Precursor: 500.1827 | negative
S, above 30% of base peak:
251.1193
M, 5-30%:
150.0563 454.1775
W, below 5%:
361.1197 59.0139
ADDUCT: [M+HCOO]-
CANDIDATE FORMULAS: C27H25N3O4 (0.0 ppm), C17H29ClF3N7S (-0.2 ppm), C19H32ClF6NS (-0.7 ppm), C18H34ClN3O6S (-2.6 ppm), C21H36Cl2FNO2S (+3.8 ppm); 98 CHNOPSFCl formulas within 5 ppm
FORMULA: C27H25N3O4
SMILES: CC(=O)N1CC(C(=O)N2c3ccccc3CCC2C(=O)Nc2ccccc2)Oc2ccccc21
INSTRUMENT: Orbitrap ID-X
COLLISION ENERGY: 15% (normalized)
